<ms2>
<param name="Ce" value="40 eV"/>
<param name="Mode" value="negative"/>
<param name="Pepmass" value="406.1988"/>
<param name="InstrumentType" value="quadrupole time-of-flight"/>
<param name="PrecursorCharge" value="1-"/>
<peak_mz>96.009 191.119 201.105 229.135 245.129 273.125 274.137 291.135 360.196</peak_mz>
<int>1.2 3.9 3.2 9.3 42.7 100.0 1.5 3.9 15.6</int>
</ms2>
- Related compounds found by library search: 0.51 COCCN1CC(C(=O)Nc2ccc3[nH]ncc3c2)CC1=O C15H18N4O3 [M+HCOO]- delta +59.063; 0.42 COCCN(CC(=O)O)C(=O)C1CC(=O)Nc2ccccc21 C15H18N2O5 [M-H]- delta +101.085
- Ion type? [M+HCOO]-
- Formulas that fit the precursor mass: C19H27N3O4 (+1.2 ppm), C22H26F3N (-3.1 ppm), C13H28N7O3P (+4.1 ppm), C20H28FN3S (+5.0 ppm); 37 CHNOPSFCl formulas within 10 ppm
- What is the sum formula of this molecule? C19H27N3O4
- Annotate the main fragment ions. 360.196 C19H26N3O4-; 291.135 C15H19N2O4-; 273.125 C15H17N2O3-; 245.129 C14H17N2O2-; 229.135 C14H17N2O-; 201.105 C12H13N2O-; 191.119 C11H15N2O-
- Loss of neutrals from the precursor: CH2O2 (formic acid from the adduct) to 360.196
- Proposed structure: O=C(CCC(=O)N1CCN(Cc2cccc(O)c2)CC1)N1CCOCC1
- Identify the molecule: 1-{4-[(3-hydroxyphenyl)methyl]piperazin-1-yl}-4-(morpholin-4-yl)butane-1,4-dione
